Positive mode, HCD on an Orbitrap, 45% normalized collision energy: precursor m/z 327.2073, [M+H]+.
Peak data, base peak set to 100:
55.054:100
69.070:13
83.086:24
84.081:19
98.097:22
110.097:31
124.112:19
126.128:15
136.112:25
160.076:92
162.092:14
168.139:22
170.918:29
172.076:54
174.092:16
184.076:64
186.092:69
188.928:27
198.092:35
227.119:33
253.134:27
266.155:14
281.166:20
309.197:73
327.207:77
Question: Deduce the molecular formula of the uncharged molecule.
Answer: C20H26N2O2
Question: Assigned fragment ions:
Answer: 309.197 C20H25N2O+, 227.119 C14H15N2O+, 198.092 C13H12NO+, 186.092 C12H12NO+, 184.076 C12H10NO+, 172.076 C11H10NO+, 160.076 C10H10NO+, 55.054 C4H7+
Question: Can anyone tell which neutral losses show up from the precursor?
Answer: H2O (water) to 309.197
Question: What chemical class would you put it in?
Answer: Alkaloids and derivatives > Cinchona alkaloids
Question: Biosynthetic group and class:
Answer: Alkaloids; Tryptophan alkaloids
Question: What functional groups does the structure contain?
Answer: alcohol; methoxy; tertiary amine; benzene ring; pyridine; piperidine
Question: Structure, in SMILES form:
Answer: c12ccc(OC)cc1c(C(O)C1CC3CCN1CC3CC)ccn2
Question: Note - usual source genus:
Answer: Cinchona
